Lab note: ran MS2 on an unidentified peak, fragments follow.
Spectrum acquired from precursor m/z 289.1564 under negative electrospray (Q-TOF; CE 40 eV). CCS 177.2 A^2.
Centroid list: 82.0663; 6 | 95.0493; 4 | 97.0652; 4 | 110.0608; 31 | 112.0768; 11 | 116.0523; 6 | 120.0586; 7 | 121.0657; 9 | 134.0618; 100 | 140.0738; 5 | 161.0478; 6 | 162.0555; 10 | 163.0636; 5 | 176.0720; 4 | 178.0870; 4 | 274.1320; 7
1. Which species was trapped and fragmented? [M-H]-
2. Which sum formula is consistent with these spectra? C16H22N2O3
3. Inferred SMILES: COc1cc(C)cc(CNC(=O)C2CC(C)CC(=O)N2)c1
4. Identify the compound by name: (2S,4S)-N-[(3-methoxy-5-methylphenyl)methyl]-4-methyl-6-oxopiperidine-2-carboxamide
